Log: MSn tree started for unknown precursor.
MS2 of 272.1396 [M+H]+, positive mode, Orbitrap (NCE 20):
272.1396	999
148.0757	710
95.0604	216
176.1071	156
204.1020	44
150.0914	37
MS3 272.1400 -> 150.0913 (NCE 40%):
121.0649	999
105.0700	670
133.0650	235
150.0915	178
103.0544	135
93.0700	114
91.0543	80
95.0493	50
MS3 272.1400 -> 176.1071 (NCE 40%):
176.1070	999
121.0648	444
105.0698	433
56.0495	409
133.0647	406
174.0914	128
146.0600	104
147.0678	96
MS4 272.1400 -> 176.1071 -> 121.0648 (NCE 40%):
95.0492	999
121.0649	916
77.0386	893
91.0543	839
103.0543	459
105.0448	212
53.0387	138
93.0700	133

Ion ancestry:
C15H18N3O2+ -(C6H6N2O)-> C9H12NO+
C15H18N3O2+ -(C4H4N2O)-> C11H14NO+ -(C3H5N)-> C8H9O+
Q: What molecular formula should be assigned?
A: C15H17N3O2
Q: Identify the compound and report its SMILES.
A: CC(C(=O)N1CCc2ccc(O)cc2C1)n1cccn1
